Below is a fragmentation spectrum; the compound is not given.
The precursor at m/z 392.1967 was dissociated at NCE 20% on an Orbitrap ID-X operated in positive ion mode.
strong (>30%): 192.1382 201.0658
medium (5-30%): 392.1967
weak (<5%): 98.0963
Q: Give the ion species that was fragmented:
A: [M+H]+
Q: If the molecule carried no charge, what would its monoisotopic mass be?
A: 391.1896
Q: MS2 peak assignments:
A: 201.0658 C11H9N2O2+, 192.1382 C12H18NO+
Q: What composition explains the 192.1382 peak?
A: C12H18NO+
Q: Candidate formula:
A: C23H25N3O3
Q: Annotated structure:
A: O=C(CCc1nc2ccccc2c(=O)[nH]1)N1CCC(COc2ccccc2)CC1
